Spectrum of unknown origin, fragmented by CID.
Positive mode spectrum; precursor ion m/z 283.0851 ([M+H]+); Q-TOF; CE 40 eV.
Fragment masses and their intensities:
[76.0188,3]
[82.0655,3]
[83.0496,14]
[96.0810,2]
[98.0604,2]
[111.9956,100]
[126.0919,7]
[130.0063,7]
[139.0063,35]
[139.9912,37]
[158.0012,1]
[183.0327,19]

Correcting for [M+H]+, the parent compound comes out at 283.0851 - 1.0073 = 282.0778 Da.
formula_candidates=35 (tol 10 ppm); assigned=C13H15ClN2O3; error=+2.5 ppm; rdbe=7
Consistent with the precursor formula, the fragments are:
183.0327 C8H8ClN2O+, loss of C5H8O2
139.9912 C6H3ClNO+, loss of C7H13NO2
139.0063 C6H4ClN2+, loss of C7H12O3
111.9956 C5H3ClN+, loss of C8H13NO3
83.0496 C5H7O+, loss of C8H9ClN2O2
Confirmed: C1OCCC12COCCN2C(=O)c1ccc(Cl)cn1 (C13H15ClN2O3).
